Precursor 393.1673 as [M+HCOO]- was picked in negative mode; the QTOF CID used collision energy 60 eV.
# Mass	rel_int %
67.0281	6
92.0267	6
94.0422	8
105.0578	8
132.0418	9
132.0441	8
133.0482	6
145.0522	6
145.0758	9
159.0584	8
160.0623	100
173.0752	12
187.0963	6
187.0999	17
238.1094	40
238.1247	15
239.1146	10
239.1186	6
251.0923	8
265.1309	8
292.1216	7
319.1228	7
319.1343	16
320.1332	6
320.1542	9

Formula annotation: C19H20N6O. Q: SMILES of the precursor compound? c1(NCc2cccc(NC(=O)C3CCC3)c2)cncc(-n2cccn2)n1.
